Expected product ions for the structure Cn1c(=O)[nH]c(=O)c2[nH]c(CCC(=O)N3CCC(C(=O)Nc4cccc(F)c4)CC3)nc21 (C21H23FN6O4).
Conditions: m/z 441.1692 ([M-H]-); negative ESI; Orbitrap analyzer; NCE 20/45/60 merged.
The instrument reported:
110.0412	40	C6H5FN-
176.0468	17	C8H6N3O2-
191.0577	51	C8H7N4O2-
219.0526	100	C9H7N4O3-
221.1099	41	C12H14FN2O-
261.1363	10
304.1424	11
441.1692	50	C21H22FN6O4-
